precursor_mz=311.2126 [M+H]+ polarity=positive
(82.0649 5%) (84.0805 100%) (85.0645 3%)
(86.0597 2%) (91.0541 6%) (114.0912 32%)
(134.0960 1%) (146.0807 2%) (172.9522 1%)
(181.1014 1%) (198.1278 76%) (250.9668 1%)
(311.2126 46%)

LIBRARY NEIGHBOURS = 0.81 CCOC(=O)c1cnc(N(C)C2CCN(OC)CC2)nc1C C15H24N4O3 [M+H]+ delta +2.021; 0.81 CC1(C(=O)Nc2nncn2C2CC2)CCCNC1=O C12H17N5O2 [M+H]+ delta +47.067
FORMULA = C20H26N2O
RDBE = 9
SMILES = COC1CNCCC1N(Cc1ccccc1)Cc1ccccc1
INSTRUMENT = Orbitrap ID-X
COLLISION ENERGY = NCE 20
